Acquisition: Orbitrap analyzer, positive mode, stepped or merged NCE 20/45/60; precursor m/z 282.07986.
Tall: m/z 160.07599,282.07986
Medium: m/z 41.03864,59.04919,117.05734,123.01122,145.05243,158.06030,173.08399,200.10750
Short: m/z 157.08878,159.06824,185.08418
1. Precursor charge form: [M]+
2. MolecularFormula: C13H16NO4S+
3. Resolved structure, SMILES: COc1ccc2c(ccc[n+]2CCCS(=O)(=O)O)c1
4. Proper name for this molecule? 3-(6-methoxyquinolin-1-ium-1-yl)propane-1-sulfonic acid
